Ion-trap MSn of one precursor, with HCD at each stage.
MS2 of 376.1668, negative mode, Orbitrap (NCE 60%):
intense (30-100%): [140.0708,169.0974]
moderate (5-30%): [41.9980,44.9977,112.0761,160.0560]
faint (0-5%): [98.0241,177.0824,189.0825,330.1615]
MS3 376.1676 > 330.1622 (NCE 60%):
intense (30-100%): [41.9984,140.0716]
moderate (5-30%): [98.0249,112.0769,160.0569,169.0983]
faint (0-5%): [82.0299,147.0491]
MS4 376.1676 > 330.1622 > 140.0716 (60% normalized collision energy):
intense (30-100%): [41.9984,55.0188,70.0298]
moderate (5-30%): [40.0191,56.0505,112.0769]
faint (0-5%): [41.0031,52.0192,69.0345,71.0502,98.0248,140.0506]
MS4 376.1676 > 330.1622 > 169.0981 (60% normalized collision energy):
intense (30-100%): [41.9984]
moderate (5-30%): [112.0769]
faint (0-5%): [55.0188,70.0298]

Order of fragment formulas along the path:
C19H23FN3O4- -(CH2O2)-> C18H21FN3O2- -(C11H11FN2)-> C7H10NO2-
C19H23FN3O4- -(CH2O2)-> C18H21FN3O2- -(C10H8FN)-> C8H13N2O2-
{"adduct": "[M+HCOO]-", "formula": "C18H22FN3O2", "name": "1-[2-(5-fluoro-1H-indol-3-yl)ethyl]-5-oxo-N-(propan-2-yl)pyrrolidine-3-carboxamide", "smiles": "CC(C)NC(=O)C1CC(=O)N(CCc2c[nH]c3ccc(F)cc23)C1"}
